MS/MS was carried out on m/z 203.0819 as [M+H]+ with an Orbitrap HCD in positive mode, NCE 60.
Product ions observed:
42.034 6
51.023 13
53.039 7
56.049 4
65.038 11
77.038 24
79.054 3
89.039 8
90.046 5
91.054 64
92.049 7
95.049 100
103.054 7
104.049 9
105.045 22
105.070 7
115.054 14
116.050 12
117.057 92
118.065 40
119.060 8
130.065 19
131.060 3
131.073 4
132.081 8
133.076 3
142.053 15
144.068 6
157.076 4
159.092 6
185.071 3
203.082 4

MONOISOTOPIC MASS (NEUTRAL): 202.0742
Fragmentation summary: 185.071 C11H9N2O+, 159.092 C10H11N2+, 157.076 C10H9N2+, 144.068 C9H8N2+, 142.053 C9H6N2+, 79.054 C6H7+, 77.038 C6H5+
Which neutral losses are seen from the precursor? H2O (water) to 185.071, CO2 (carbon dioxide) to 159.092, CH2O2 (formic acid (or H2O + CO)) to 157.076
Formula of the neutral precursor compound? C11H10N2O2
Unsaturation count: 8
Moieties: carboxylic acid; benzene ring; pyrazole
Predicted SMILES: Cc1c(C(=O)O)cnn1-c1ccccc1
